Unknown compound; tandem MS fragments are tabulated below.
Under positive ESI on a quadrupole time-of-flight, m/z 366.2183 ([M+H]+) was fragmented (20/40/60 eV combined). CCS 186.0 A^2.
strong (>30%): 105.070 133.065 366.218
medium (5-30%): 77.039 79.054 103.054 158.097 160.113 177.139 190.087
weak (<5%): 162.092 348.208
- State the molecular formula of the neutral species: C22H27N3O2
- Annotation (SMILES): Cc1cc(C)cc(C(=O)NCC(=O)NCC2CCN(c3ccccc3)C2)c1
